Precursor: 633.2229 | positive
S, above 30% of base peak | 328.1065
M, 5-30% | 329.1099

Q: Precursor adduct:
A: [2M+Na]+
Q: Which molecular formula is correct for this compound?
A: C18H15N3O2
Q: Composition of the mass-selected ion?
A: C36H30N6NaO4+
Q: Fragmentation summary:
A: 328.1065 C18H15N3NaO2+
Q: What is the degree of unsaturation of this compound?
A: 13
Q: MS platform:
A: Bruker timsTOF Pro 2
Q: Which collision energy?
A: 20 eV
Q: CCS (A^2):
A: 255.2
